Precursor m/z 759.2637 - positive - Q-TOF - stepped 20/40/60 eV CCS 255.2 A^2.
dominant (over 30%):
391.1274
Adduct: [2M+Na]+
Formula: C20H20N2O5
Fragments: 391.1274 C20H20N2NaO5+
